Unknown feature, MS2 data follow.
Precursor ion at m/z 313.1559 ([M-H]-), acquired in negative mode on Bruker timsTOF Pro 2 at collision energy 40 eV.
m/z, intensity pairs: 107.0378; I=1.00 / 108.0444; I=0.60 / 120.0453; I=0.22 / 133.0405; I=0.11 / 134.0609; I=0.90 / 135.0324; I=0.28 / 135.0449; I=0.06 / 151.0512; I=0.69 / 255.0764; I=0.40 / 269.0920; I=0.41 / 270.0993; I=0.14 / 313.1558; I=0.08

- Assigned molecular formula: C18H22N2O3
- Proposed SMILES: CCCOc1ccc(CNC(=O)c2c[nH]c(C)cc2=O)c(C)c1
